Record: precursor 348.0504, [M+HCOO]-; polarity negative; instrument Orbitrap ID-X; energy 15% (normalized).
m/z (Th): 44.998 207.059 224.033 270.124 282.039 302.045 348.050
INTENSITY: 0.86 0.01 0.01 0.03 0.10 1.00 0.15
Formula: C10H11ClFN5O3
Rdbe: 7
Class: Purine 2-deoxyribonucleosides
Smiles: Nc1nc(Cl)nc2c1ncn2C1OC(CO)C(O)C1F
Name: Clofarabine
